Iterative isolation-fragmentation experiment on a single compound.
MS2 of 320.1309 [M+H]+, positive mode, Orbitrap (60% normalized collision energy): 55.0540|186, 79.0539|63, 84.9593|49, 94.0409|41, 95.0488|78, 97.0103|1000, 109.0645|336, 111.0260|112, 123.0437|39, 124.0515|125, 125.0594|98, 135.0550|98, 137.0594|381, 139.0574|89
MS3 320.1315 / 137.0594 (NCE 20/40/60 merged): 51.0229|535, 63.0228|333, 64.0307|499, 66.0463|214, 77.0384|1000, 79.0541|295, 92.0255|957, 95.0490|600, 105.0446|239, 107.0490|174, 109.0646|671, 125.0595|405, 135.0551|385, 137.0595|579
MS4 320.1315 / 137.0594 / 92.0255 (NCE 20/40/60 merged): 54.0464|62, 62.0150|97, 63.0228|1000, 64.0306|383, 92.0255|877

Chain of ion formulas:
C17H22NO3S+, minus C9H13NOS gives C8H9O2+, minus C2H5O gives C6H4O+
formula	C17H21NO3S
smiles	COc1ccc(OCC(=O)NCC(C)(C)c2ccsc2)cc1
